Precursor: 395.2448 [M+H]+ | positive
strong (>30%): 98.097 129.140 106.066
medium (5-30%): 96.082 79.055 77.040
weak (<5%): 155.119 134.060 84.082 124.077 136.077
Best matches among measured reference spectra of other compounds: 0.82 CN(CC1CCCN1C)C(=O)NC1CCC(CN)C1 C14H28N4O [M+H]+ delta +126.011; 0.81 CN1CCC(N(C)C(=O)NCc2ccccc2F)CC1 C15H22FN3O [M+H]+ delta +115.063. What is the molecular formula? C23H30N4O2. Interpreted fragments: 155.119 C8H15N2O+; 129.140 C7H17N2+; 106.066 C7H8N+; 98.097 C6H12N+; 96.082 C6H10N+; 79.055 C6H7+; 77.040 C6H5+. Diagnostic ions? 84.082 = tetrahydropyridinium (piperidine type). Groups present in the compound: amide; piperidine. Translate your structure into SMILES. CN(CC1CCCN(C(=O)c2[nH]ccc2C2CC2)C1)C(=O)c1[nH]ccc1C1CC1. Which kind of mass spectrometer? Bruker timsTOF Pro 2. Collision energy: 60 eV. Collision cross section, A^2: 201.2.
